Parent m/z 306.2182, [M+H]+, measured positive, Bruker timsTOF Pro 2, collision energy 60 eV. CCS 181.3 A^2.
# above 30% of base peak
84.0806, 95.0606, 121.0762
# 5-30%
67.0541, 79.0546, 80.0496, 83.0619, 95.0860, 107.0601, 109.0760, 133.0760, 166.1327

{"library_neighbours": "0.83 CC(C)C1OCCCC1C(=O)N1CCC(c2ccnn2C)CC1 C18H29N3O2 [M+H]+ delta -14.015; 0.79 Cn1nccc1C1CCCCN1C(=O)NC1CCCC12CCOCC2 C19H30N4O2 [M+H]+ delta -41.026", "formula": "C17H27N3O2", "fragments": "121.0762 C7H9N2+; 95.0606 C5H7N2+; 84.0806 C5H10N+", "groups": "amide; alcohol; piperidine; pyrazole", "smiles": "C1CCCCC1C(O)C(=O)N1CCC(c2ccnn2C)CC1"}
